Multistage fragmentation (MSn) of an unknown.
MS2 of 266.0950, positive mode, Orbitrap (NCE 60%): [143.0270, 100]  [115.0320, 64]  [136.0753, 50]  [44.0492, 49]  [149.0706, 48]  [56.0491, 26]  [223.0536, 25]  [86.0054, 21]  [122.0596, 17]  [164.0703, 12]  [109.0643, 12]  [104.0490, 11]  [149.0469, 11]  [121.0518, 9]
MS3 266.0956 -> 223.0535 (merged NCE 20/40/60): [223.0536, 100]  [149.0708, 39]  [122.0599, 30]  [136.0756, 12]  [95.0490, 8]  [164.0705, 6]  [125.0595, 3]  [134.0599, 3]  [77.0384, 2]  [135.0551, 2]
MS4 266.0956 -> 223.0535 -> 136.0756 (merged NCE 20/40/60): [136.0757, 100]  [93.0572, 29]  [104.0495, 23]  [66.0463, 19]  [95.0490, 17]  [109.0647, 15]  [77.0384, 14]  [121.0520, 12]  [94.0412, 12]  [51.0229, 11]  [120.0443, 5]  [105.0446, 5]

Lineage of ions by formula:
C12H16N3O2S+ -(C2H5N)-> C10H11N2O2S+ -(C2HNOS)-> C8H10NO+
1. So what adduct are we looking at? [M+H]+
2. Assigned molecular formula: C12H15N3O2S
3. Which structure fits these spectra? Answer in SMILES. COc1ccc(NC(=O)CSC2=NCCN2)cc1
